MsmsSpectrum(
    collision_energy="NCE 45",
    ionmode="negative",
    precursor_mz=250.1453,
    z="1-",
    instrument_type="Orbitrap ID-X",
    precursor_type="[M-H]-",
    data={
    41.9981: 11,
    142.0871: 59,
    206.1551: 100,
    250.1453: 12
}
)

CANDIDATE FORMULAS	C7H21N7OS (-1.0 ppm), C14H21NO3 (+1.7 ppm), C12H23F2NS (+2.6 ppm), C11H22FNO4 (-2.8 ppm)
FORMULA	C14H21NO3
NEUTRAL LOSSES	CO2 (carbon dioxide) to 206.1551
DIAGNOSTIC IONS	41.9981 = cyanate
GROUPS	carboxylic acid, amide, piperidine
SMILES	C1CN(C(=O)C2CC=CCC2)CC(C)(C(=O)O)C1
NAME	1-(cyclohex-3-ene-1-carbonyl)-3-methylpiperidine-3-carboxylic acid
